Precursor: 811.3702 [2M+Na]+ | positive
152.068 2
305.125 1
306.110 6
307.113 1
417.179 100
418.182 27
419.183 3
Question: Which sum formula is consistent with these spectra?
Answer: C23H26N2O4
Question: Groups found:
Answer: carboxylic acid, amide, benzene ring
Question: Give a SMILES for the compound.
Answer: Cc1ccc(C(=O)NC(CC(=O)NC2(CC(=O)O)CCC2)c2ccccc2)cc1
Question: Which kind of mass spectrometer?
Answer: Bruker timsTOF Pro 2
Question: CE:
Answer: stepped 20/40/60 eV
Question: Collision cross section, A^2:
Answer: 286.5
